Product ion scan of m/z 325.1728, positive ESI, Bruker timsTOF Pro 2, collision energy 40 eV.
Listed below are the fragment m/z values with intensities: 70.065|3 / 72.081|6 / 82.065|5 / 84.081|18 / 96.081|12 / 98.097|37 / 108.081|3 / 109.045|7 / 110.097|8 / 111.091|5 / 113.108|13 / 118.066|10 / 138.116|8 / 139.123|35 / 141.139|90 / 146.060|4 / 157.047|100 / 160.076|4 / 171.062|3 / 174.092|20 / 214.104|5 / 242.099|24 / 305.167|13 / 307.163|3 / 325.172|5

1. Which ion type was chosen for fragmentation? [M+H]+
2. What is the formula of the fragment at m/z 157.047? C8H7F2O+
3. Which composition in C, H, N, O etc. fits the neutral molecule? C17H22F2N2O2
4. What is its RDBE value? 7
5. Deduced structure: O=C(Cc1cccc(OC(F)F)c1)N1CCCN2CCCC2C1
6. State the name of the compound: 2-[3-(difluoromethoxy)phenyl]-1-{octahydro-1H-pyrrolo[1,2-a][1,4]diazepin-2-yl}ethan-1-one
